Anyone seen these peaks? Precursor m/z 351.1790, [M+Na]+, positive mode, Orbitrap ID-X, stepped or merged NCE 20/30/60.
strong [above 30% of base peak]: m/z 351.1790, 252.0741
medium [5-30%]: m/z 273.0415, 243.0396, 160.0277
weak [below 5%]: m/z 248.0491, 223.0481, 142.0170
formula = C18H24N4O2
fragments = 223.0481 C11H8N2NaO2+
smiles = Cc1c(NC(=O)N2CCC(C)CC2)c(=O)n(-c2ccccc2)n1C
